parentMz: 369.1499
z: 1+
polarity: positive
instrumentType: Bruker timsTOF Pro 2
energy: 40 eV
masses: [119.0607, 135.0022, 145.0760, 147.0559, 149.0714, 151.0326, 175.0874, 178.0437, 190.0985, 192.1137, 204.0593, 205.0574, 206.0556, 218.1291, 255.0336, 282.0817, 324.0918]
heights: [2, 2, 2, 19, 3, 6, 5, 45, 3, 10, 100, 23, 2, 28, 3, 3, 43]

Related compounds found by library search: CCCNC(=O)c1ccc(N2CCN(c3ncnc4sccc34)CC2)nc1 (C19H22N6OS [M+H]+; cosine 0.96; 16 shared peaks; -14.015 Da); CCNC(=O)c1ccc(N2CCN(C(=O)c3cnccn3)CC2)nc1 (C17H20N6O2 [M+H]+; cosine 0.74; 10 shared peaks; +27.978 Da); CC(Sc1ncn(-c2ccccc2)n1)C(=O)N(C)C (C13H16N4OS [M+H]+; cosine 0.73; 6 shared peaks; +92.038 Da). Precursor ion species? [M+H]+. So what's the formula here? C18H20N6OS. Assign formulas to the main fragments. 324.0918 C16H14N5OS+, 218.1291 C12H16N3O+, 204.0593 C10H10N3S+, 178.0437 C8H8N3S+, 147.0559 C8H7N2O+. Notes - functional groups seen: amide; pyridine; piperazine; thiophene; pyrimidine. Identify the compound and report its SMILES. CCNC(=O)c1ccc(N2CCN(c3ncnc4sccc34)CC2)nc1.
